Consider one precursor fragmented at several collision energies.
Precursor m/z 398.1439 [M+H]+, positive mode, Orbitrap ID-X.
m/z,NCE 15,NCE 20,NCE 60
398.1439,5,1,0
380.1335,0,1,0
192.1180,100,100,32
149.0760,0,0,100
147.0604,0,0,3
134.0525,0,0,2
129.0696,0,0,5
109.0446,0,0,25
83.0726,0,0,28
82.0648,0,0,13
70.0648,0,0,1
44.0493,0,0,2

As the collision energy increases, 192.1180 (C12H15FN+) gives way to 149.0760 (C10H10F+) as the dominant ion.
{"fragments": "192.1180 C12H15FN+, 149.0760 C10H10F+, 109.0446 C7H6F+, 83.0726 C5H9N+, 82.0648 C5H8N+", "formula": "C20H20FN5OS", "smiles": "Cn1c(=O)c2sccc2n2c(CN3CCC(Cc4ccc(F)cc4)C3)nnc12"}
